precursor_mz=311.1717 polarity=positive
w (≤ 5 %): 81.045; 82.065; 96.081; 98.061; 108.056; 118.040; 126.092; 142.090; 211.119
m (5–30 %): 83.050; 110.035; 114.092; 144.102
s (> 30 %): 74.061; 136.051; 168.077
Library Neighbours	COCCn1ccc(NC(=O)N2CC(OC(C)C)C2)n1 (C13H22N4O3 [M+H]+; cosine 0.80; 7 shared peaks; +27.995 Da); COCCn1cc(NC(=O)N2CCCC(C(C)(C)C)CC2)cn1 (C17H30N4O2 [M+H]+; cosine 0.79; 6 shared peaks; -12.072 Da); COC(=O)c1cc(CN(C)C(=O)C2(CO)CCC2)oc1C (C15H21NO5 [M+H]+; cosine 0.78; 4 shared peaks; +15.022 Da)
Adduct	[M+H]+
Candidate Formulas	C14H22N4O4 (+1.0 ppm), C14H30O3S2 (+2.5 ppm), C11H23FN4O5 (-2.7 ppm), C7H19F5N8 (-2.8 ppm), C10H18N10O2 (+9.7 ppm); 25 CHNOPSFCl formulas within 10 ppm
Formula	C14H22N4O4
Groups	methoxy, urea, morpholine, pyrazole
Smiles	COCCn1ccc(NC(=O)N2CCOC3(CCOC3)C2)n1
Instrument	Bruker timsTOF Pro 2
Collision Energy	40 eV
Ccs	173.2
